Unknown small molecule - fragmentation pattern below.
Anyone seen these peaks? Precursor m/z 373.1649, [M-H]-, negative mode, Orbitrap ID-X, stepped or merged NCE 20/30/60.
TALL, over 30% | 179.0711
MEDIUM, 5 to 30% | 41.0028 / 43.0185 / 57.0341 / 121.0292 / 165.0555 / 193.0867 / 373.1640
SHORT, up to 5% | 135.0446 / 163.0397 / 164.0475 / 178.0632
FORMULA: C21H26O6
SMILES: COc1cc(CCC(=O)CC(O)CCc2ccc(O)c(OC)c2)ccc1O
NAME: (5S)-5-hydroxy-1,7-bis(4-hydroxy-3-methoxyphenyl)heptan-3-one
REPORTED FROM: Zingiber officinale
